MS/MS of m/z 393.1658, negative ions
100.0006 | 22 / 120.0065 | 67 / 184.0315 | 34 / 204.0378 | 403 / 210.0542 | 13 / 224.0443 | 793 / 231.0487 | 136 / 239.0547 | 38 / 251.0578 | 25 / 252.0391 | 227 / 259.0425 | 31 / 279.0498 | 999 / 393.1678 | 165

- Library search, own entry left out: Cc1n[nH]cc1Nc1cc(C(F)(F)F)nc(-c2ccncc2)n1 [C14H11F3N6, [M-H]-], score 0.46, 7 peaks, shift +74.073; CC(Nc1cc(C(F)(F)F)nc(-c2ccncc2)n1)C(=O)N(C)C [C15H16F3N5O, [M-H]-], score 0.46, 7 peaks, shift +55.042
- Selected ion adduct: [M-H]-
- Chemical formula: C18H21F3N6O
- If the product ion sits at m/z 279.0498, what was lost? C6H14N2
- Structure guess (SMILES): CCN1CCN(C(=O)CNc2cc(C(F)(F)F)nc(-c3cccnc3)n2)CC1
- Can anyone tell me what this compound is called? 1-(4-ethylpiperazin-1-yl)-2-{[2-(pyridin-3-yl)-6-(trifluoromethyl)pyrimidin-4-yl]amino}ethan-1-one
- Instrument: Bruker timsTOF Pro 2
- Which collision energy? 40 eV
- Collision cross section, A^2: 190.2
